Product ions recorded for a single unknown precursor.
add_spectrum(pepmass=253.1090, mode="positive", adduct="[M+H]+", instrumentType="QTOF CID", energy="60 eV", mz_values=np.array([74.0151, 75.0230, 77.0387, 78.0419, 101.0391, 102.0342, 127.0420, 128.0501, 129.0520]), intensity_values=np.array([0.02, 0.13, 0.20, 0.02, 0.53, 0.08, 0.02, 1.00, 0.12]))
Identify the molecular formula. C14H12N4O
In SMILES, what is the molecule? Cn1ccc(NC(=O)c2ccc3ccccc3n2)n1
Common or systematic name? N-(1-methyl-1H-pyrazol-3-yl)quinoline-2-carboxamide
